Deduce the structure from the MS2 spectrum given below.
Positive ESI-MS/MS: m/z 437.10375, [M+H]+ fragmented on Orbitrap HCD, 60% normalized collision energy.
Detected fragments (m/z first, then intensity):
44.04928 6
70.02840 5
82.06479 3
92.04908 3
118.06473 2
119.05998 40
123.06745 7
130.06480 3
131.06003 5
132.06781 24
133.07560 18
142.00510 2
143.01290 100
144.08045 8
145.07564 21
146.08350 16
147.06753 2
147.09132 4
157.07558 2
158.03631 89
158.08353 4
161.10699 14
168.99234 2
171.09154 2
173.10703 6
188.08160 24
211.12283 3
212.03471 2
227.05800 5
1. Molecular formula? C19H21ClN4O4S
2. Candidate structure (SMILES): COc1ccc(Cl)cc1NC(=O)NCCN1c2ccccc2N(C2CC2)S1(=O)=O
